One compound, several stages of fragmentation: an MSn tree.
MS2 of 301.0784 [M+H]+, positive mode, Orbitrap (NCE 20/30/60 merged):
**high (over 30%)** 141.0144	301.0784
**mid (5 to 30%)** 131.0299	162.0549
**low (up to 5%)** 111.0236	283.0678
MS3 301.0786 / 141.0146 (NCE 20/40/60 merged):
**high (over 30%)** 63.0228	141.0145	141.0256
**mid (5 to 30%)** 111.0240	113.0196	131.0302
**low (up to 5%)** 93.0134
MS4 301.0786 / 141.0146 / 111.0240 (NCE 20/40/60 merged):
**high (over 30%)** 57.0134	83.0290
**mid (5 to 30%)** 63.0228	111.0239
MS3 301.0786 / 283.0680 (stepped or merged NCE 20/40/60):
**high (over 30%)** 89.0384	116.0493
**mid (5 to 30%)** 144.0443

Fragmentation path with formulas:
C16H11F2N2O2+, minus C9H8N2O gives C7H3F2O+
C16H11F2N2O2+, minus H2O gives C16H9F2N2O+
- What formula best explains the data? C16H10F2N2O2
- Suggested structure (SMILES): c1oc(NC(=O)c2ccc(F)cc2F)nc1-c1ccccc1
